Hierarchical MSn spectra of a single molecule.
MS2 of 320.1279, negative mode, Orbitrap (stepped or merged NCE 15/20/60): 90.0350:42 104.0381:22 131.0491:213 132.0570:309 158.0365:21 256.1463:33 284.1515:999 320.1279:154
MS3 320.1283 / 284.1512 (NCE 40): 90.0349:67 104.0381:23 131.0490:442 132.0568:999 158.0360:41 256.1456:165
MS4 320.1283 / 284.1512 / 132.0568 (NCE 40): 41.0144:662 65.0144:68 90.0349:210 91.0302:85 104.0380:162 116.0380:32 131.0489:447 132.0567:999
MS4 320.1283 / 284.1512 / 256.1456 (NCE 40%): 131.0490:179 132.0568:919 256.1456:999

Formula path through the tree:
C15H19ClN5O-, minus ClH gives C15H18N5O-, minus N2 gives C15H18N3O-
{"adduct": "[M+Cl]-", "formula": "C15H19N5O", "smiles": "O=C(CC1CCCCC1)Nc1cccc(-n2cnnn2)c1", "name": "2-CYCLOHEXYL-N-[3-(1H-1,2,3,4-TETRAAZOL-1-YL)PHENYL]ACETAMIDE"}
